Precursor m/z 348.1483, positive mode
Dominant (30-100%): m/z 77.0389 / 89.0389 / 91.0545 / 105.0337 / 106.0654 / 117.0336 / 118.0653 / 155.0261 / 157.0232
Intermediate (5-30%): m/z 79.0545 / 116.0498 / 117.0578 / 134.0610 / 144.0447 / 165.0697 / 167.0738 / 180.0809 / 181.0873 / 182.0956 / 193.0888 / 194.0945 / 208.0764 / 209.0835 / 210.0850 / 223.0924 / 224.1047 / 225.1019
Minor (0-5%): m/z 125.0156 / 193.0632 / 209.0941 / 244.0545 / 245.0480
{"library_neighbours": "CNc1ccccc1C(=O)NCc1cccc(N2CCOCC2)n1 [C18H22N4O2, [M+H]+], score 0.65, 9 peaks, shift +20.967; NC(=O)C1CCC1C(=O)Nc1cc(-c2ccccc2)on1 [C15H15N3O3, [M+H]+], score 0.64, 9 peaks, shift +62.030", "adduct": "[M+H]+", "neutral_mass": "347.1401", "formula": "C18H22ClN3O2", "fragments": "155.0261 C8H8ClO+; 118.0653 C8H8N+; 117.0336 C8H5O+; 91.0545 C7H7+; 77.0389 C6H5+", "diagnostic_ions": "105.0337 = benzoyl, 91.0545 = benzyl/tropylium, 77.0389 = phenyl", "rdbe": "9", "smiles": "COc1ccc(CNc2cc(C(N)=O)ccc2CN(C)C)cc1Cl", "instrument": "Bruker timsTOF Pro 2", "collision_energy": "60 eV", "ccs": "182.3"}
